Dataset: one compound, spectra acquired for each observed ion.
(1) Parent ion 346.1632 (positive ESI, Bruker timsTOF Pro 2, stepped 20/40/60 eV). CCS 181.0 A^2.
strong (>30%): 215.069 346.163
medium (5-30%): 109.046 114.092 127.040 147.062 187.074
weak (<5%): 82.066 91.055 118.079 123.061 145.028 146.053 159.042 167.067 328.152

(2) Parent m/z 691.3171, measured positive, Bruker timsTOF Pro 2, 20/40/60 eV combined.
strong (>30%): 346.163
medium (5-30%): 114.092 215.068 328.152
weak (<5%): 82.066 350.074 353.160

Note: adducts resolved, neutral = 345.1559 from 346.1632 as [M+H]+; 345.1549 from 691.3171 as [2M+H]+.
Q: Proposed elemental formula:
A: C17H22F3NO3
Q: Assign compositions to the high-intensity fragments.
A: from the [2M+H]+ precursor, 346.163 C17H23F3NO3+; 328.152 C17H21F3NO2+; 215.068 C11H10F3O+; 114.092 C6H12NO+
Q: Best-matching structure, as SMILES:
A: COC1CC(CO)N(C(=O)c2ccc(C(C)(C)C(F)(F)F)cc2)C1
